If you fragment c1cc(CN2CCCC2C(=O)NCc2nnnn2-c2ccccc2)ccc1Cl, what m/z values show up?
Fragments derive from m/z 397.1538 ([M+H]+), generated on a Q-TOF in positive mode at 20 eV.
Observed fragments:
- +++, 30-100%: 194.074
- ++, 5-30%: 397.155, 251.095, 125.016
CCS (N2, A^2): 191.4
